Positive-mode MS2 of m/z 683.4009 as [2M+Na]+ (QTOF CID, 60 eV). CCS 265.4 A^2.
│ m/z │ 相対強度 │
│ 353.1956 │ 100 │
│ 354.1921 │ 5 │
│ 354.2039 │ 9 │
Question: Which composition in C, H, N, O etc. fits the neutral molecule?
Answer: C18H26N4O2
Question: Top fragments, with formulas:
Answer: 353.1956 C18H26N4NaO2+
